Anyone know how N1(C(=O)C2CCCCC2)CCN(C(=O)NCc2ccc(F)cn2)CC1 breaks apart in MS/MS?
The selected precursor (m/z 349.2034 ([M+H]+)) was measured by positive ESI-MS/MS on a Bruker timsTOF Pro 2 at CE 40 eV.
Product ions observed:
83.0300 ... 26; 83.0864 ... 252 "C6H11+"; 87.0924 ... 415 "C4H11N2+"; 110.0408 ... 999 "C6H5FN+"; 113.0715 ... 20 "C5H9N2O+"; 153.0465 ... 459 "C7H6FN2O+"; 197.1656 ... 36 "C11H21N2O+"
CCS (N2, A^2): 178.2
